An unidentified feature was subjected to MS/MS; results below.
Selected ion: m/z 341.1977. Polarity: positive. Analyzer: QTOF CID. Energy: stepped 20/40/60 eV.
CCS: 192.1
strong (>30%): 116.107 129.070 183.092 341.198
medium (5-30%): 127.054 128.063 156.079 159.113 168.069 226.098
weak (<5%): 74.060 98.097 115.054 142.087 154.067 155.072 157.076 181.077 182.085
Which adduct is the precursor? [M+H]+
Anyone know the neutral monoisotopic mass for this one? 340.1899
Fragmentation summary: 183.092 C12H11N2+; 168.069 C11H8N2+; 116.107 C6H14NO+
The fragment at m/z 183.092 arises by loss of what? C7H14N2O2
Chemical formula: C19H24N4O2
Proposed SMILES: CC(NC(=O)N1CCOC(C)C1C)c1ccc(-c2cncnc2)cc1
